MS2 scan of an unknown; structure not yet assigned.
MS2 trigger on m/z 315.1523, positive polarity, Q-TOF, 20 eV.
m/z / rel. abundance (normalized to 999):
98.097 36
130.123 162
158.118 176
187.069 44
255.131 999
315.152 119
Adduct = [M+H]+
Formula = C15H20F2N2O3
Smiles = C(NC(C(=O)OC)C(C)(C)C)C(=O)Nc1ccc(F)cc1F
Name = methyl (2S)-2-({[(2,4-difluorophenyl)carbamoyl]methyl}amino)-3,3-dimethylbutanoate
